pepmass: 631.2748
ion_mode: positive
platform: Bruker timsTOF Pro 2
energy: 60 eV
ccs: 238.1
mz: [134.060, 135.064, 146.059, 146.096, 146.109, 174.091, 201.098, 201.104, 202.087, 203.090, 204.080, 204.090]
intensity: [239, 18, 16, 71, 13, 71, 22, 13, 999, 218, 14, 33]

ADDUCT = [2M+H]+
FORMULA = C15H17N5O3
FRAGMENTS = 202.087 C12H12NO2+, 174.091 C11H12NO+, 146.096 C10H12N+, 134.060 C8H8NO+
SMILES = CN(C(=O)C1CC1)c1ccccc1C(=O)NCc1n[nH]c(=O)[nH]1
